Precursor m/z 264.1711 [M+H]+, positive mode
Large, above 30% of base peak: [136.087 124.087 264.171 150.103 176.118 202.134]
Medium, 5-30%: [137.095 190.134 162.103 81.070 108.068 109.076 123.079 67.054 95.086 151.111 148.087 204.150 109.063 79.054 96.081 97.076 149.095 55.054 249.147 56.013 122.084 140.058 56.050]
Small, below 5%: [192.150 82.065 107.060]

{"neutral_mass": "263.1634", "formula": "C14H21N3O2", "fragments": "202.134 C12H16N3+, 190.134 C11H16N3+, 176.118 C10H14N3+, 162.103 C9H12N3+, 150.103 C8H12N3+, 137.095 C7H11N3+, 136.087 C7H10N3+, 124.087 C6H10N3+", "rdbe": "6", "smiles": "CCc1cc(N2CCCC(CCC(=O)O)C2)ncn1", "instrument": "Orbitrap ID-X", "collision_energy": "60% (normalized)"}
